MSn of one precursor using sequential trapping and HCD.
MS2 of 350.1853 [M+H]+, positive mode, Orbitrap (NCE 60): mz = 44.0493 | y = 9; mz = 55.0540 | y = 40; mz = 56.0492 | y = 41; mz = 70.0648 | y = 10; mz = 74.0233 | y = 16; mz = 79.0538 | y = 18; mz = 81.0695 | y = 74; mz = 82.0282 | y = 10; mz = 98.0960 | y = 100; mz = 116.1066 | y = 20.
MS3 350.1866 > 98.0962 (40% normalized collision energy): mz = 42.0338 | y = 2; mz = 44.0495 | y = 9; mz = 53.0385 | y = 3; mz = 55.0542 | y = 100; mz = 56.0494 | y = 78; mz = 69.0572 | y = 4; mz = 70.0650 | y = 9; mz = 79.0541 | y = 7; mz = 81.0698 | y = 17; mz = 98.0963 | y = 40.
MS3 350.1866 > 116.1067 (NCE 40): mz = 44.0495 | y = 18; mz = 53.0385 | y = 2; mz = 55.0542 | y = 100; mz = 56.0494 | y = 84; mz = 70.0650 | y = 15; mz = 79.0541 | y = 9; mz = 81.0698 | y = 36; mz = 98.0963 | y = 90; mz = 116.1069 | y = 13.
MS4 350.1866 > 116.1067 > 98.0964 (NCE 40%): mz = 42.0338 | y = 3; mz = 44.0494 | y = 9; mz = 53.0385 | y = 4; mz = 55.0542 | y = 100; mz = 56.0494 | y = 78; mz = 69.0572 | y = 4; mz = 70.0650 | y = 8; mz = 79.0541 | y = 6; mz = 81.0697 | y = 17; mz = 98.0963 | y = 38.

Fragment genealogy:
C21H24N3O2+ -(C15H12N2O2)-> C6H12N+
C21H24N3O2+ -(C15H10N2O)-> C6H14NO+ -(H2O)-> C6H12N+
1. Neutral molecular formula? C21H23N3O2
2. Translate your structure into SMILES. CC1CCC(O)CN1C(=O)Nc1c(-c2ccccc2)[nH]c2ccccc12
